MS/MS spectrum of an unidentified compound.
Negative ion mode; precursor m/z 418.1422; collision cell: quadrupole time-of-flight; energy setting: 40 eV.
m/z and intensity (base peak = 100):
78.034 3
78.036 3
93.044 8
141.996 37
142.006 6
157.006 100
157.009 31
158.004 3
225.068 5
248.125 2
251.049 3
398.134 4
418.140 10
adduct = [M-H]-
formula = C18H24F3N3O3S
smiles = O=C(NC1CCC(C(F)(F)F)CC1)C1CCN(S(=O)(=O)c2cccnc2)CC1
